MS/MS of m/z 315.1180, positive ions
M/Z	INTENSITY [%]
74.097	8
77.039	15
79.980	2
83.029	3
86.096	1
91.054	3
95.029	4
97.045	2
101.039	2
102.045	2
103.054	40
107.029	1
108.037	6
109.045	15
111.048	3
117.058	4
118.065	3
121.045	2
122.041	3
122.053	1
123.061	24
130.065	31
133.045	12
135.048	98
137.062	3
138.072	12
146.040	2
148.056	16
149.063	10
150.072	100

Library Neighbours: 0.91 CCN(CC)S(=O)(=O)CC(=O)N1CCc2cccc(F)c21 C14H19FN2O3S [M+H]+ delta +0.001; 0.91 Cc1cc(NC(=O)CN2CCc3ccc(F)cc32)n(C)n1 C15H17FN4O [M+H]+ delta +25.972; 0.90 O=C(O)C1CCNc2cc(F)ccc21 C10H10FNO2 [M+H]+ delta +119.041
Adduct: [M+H]+
Neutral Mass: 314.1100
Candidate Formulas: C16H23ClO2S (0.0 ppm), C14H19FN2O3S (+2.2 ppm), C10H19FN2O8 (-5.8 ppm), C16H20ClFO3 (+7.1 ppm); 51 CHNOPSFCl formulas within 10 ppm
Formula: C14H19FN2O3S
Fragments: 150.072 C9H9FN+; 135.048 C5H11O2S+; 130.065 C9H8N+; 123.061 C8H8F+; 103.054 C8H7+
Smiles: CCN(CC)S(=O)(=O)CC(=O)N1CCc2ccc(F)cc21
Instrument: Bruker timsTOF Pro 2
Collision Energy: 60 eV
Ccs: 168.9
